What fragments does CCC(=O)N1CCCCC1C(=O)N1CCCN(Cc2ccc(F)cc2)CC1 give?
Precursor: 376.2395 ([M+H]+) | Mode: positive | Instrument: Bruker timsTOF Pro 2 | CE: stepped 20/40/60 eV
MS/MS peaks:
84.0810 71
140.1076 53
168.1024 100
209.1454 2
376.2396 30
